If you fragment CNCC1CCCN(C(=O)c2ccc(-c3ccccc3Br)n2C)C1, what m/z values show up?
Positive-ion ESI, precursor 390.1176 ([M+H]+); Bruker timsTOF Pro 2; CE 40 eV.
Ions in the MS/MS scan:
(96.0812 0.04) / (124.0760 0.03) / (155.1185 0.04) / (192.9655 0.06) / (261.9868 1.00)
